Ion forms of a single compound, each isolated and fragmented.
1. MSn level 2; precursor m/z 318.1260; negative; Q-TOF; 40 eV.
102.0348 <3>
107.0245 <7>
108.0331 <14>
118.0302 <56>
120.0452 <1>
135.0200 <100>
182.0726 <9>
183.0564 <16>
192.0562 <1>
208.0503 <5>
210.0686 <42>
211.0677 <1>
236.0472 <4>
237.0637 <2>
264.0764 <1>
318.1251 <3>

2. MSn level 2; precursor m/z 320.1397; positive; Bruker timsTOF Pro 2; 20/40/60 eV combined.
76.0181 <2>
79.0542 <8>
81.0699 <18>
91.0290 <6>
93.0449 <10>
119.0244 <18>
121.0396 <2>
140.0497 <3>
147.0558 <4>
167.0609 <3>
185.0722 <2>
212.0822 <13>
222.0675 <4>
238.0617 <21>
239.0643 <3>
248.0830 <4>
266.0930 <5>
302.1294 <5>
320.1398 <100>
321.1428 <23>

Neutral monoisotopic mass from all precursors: 319.1333 from 318.1260 as [M-H]-, 319.1324 from 320.1397 as [M+H]+.
Assigned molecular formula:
C19H17N3O2
Major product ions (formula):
from the [M-H]- precursor, 210.0686 C12H8N3O-, 183.0564 C11H7N2O-, 135.0200 C6H3N2O2-, 118.0302 C7H4NO-, 108.0331 C5H4N2O-
Proposed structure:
N#Cc1ccccc1Oc1ccc(NC(=O)C2CC=CCC2)cn1
